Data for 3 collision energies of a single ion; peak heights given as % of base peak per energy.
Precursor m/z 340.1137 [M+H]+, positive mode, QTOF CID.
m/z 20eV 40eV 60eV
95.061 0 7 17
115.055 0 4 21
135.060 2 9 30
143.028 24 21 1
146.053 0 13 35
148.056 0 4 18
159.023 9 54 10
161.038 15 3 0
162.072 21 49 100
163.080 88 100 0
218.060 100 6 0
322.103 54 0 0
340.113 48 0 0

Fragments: 322.103 C15H17FN3O2S+; 162.072 C10H9FN+; 148.056 C9H7FN+; 146.053 C10H7F+; 143.028 C5H7N2OS+; 135.060 C9H8F+
Formula: C15H18FN3O3S
Smiles: O=S(=O)(c1cn(C)c(C)n1)N1CC(O)CC1c1ccc(F)cc1
